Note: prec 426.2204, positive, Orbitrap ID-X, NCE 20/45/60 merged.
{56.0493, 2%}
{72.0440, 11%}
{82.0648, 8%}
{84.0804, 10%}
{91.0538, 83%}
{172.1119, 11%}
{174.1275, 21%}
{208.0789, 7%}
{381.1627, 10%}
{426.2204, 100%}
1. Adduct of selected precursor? [M+H]+
2. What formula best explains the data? C24H31N3O2S
3. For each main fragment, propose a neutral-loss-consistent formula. 174.1275 C12H16N+; 172.1119 C12H14N+; 91.0538 C7H7+
4. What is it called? N5-(1-BENZYLPIPERIDIN-4-YL)-N2,N2-DIMETHYL-4,5,6,7-TETRAHYDRO-1-BENZOTHIOPHENE-2,5-DICARBOXAMIDE
5. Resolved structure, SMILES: CN(C)C(=O)c1cc2c(s1)CCC(C(=O)NC1CCN(Cc3ccccc3)CC1)C2
